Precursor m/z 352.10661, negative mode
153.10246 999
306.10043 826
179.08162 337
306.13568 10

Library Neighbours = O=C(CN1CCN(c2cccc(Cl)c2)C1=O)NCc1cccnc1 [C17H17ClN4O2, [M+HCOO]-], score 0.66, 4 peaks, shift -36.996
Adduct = [M+HCOO]-
Neutral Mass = 307.1088
Formula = C15H18ClN3O2
Smiles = O=C(NNC(=O)C1C2CCCCC21)Nc1ccc(Cl)cc1
Instrument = Orbitrap ID-X
Collision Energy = NCE 20%
